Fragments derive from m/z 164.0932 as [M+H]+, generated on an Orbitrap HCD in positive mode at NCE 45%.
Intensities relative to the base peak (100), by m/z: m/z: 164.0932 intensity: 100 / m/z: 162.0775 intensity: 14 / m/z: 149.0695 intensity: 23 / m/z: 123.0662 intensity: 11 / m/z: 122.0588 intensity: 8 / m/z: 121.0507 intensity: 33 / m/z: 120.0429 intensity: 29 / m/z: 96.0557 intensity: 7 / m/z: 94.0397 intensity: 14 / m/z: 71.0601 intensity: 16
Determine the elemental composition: C7H9N5
Record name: 6-dimethylaminopurine
Best-matching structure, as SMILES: CN(C)c1ncnc2nc[nH]c12
